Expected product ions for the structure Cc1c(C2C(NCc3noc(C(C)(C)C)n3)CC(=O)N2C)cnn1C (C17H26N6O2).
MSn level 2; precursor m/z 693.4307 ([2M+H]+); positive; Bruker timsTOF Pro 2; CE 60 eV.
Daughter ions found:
MODERATE, 5-30%: m/z 162.1032 / 221.1396 / 192.1140 / 251.1503 / 109.0762 / 274.1667
MAJOR, >30%: m/z 316.1774 / 190.0986
Ion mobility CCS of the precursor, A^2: 276.7
